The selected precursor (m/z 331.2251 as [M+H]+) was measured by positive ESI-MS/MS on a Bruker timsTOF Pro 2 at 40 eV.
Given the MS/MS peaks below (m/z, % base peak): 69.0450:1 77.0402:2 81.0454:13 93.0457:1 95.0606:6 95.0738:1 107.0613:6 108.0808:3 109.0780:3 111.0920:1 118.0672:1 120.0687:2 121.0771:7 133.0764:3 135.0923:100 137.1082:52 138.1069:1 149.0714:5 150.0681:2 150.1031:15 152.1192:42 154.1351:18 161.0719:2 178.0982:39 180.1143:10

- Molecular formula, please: C17H26N6O
- Structure, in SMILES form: C(Cc1c(C)nn(C)c1C)NC(=O)N1CCC(c2ccn[nH]2)CC1
